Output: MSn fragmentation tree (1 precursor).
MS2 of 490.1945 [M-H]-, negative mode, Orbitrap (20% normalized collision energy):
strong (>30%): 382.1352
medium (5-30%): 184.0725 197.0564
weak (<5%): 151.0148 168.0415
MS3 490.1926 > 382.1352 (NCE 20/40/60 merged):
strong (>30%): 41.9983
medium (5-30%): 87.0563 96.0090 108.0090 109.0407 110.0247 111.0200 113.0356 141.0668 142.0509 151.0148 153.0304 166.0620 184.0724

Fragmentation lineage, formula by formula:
C22H28N5O8- -(C7H8O)-> C15H20N5O7-
Q: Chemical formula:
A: C22H29N5O8
Q: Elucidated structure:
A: CCOC(=O)C=CC(=O)N(CC(N)=O)NC(=O)C(C)NC(=O)C(C)NC(=O)OCc1ccccc1
